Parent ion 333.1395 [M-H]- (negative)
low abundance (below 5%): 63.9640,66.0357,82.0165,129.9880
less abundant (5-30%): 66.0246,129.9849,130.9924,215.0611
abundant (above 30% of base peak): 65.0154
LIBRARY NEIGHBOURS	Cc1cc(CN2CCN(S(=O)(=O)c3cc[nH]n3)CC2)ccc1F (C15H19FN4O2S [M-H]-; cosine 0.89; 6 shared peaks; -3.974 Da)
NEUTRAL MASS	334.1463
CANDIDATE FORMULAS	C24H18N2 (-0.7 ppm), C16H22N4O2S (+1.3 ppm), C11H25F3N4S2 (-1.5 ppm), C11H17F3N8O (-2.9 ppm), C13H23ClF4N2O (+9.8 ppm); 53 CHNOPSFCl formulas within 10 ppm
FORMULA	C16H22N4O2S
FRAGMENTS	215.0611 C7H11N4O2S-; 130.9924 C3H3N2O2S-; 129.9849 C3H2N2O2S-; 65.0154 C3HN2-
GROUPS	tertiary amine, sulfonamide, benzene ring, piperazine, pyrazole
SMILES	Cc1cccc(CN2CCN(S(=O)(=O)c3cc[nH]n3)CC2)c1C
INSTRUMENT	Bruker timsTOF Pro 2
COLLISION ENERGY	60 eV
CCS	182.9
